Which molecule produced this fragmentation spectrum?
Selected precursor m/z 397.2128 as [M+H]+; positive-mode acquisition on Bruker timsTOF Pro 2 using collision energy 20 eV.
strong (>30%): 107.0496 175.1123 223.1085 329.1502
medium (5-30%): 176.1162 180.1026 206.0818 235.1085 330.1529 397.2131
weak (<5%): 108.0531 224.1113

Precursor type [M+H]+; M(neutral) = 397.2128 - 1.0073 = 396.2055 Da.
How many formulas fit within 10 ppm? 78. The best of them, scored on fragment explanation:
C20H29FN2O5 -1.3 ppm, 82%
C23H28N2O4 +1.6 ppm, 97%
C21H30F2N2OS +2.1 ppm, 88%
C18H29ClN6O2 +3.7 ppm, 93%
C17H29N6O3P +4.2 ppm, 97%
Tie-break: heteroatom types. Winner C23H28N2O4 (+1.6 ppm, RDBE 11); runner-up C17H29N6O3P needs more element kinds.
Annotated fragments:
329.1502 C18H21N2O4+, loss of C5H8
235.1085 C12H15N2O3+, loss of C11H14O
223.1085 C11H15N2O3+, loss of C12H14O
206.0818 C11H12NO3+, loss of C12H17NO
180.1026 C10H14NO2+, loss of C13H15NO2
175.1123 C12H15O+, loss of C11H14N2O3
107.0496 C7H7O+, loss of C16H22N2O3
Rough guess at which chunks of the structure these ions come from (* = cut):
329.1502 *Oc1ccccc1CNC(=O)N1CCOC(c2cccc(O)c2)C1
235.1085 *CNC(=O)N1CCOC(c2cccc(O)c2)C1
223.1085 *NC(=O)N1CCOC(c2cccc(O)c2)C1
206.0818 *C(=O)N1CCOC(c2cccc(O)c2)C1
Here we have N-{[2-(cyclopentyloxy)phenyl]methyl}-2-(3-hydroxyphenyl)morpholine-4-carboxamide, C23H28N2O4, whose SMILES is O=C(NCc1ccccc1OC1CCCC1)N1CCOC(c2cccc(O)c2)C1.
